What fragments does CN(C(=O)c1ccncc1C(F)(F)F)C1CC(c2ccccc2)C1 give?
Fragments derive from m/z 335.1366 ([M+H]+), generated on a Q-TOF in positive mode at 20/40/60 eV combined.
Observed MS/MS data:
91.0551 : 7
131.0863 : 5
147.0299 : 11 C6H4F3N+
148.0378 : 49 C6H5F3N+
160.1129 : 4
162.0535 : 60
203.0801 : 13 C9H10F3N2+
335.1375 : 100 C18H18F3N2O+
